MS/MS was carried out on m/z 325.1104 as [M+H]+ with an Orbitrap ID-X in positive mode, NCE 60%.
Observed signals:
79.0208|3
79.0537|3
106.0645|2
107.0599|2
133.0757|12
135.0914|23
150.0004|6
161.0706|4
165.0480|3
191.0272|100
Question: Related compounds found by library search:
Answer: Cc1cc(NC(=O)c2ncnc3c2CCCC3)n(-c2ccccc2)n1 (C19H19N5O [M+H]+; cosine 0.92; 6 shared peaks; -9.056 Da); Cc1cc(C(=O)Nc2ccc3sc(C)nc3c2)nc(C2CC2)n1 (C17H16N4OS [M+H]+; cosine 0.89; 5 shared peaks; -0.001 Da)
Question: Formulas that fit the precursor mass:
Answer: C10H13FN10S (+0.6 ppm), C11H18ClF5N2O (+1.1 ppm), C9H14F6N4O2 (+3.2 ppm), C17H21FOS2 (+4.1 ppm), C17H16N4OS (-4.2 ppm); 33 CHNOPSFCl formulas within 5 ppm
Question: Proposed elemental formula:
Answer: C17H16N4OS
Question: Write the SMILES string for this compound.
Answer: Cc1nc2cc(NC(=O)c3ncnc4c3CCCC4)ccc2s1
